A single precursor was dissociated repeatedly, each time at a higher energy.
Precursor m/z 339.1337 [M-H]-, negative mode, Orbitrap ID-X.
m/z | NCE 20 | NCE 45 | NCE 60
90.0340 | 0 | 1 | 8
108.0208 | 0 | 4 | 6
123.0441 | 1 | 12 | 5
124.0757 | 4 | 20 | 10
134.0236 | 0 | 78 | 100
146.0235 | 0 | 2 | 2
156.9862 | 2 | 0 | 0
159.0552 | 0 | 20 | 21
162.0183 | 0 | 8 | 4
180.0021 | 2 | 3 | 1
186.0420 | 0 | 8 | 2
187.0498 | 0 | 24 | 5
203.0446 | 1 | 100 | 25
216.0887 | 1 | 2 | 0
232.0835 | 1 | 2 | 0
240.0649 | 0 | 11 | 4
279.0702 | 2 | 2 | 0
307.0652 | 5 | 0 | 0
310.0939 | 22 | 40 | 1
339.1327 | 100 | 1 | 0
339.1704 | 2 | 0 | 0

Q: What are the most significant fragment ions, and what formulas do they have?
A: 310.0939 C17H14N2O4-; 203.0446 C10H7N2O3-; 187.0498 C10H7N2O2-; 159.0552 C9H7N2O-; 123.0441 C7H7O2-
Q: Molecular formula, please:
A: C19H20N2O4
Q: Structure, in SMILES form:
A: CCOc1ccc(-c2n[nH]c(C)c2Oc2cccc(OC)c2)c(O)c1
